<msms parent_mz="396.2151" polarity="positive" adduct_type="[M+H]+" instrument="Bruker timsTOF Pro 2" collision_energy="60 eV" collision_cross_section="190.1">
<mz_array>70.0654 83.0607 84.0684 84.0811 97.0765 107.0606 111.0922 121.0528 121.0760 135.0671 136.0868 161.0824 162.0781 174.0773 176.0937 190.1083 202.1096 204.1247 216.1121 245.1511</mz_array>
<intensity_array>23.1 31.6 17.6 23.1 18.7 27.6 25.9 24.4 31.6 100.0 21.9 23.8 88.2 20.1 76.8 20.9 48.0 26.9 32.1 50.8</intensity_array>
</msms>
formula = C20H25N7O2
precursor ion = C20H26N7O2+
smiles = COc1ccccc1NC(=O)C(C)N1CCN(c2ccc3nnc(C)n3n2)CC1
